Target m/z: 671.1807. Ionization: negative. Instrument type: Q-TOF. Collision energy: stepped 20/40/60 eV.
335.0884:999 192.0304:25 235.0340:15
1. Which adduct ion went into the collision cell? [2M-H]-
2. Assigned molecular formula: C16H17FN2O3S
3. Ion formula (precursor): C32H33F2N4O6S2-
4. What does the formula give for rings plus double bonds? 9
